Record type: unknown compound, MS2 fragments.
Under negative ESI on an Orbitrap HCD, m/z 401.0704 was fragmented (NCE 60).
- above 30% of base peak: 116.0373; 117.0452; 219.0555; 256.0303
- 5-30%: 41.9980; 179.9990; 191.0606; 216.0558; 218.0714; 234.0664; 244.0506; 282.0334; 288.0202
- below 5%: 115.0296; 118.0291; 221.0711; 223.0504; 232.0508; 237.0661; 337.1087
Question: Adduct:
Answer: [M-H]-
Question: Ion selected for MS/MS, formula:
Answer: C21H13N4O3S-
Question: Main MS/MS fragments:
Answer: 256.0303 C13H8N2O2S-; 117.0452 C7H5N2-; 116.0373 C7H4N2-
Question: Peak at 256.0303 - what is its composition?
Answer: C13H8N2O2S-
Question: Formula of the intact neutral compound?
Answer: C21H14N4O3S
Question: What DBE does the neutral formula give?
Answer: 17
Question: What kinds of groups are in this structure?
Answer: aniline nitrogen, nitrile, sulfonamide, benzene ring
Question: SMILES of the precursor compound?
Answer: c1c(-c2nc(-c3ccccc3)no2)cccc1S(=O)(=O)Nc1ccc(C#N)cc1
Question: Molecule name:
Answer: N-(4-CYANOPHENYL)-3-(3-PHENYL-1,2,4-OXADIAZOL-5-YL)BENZENE-1-SULFONAMIDE
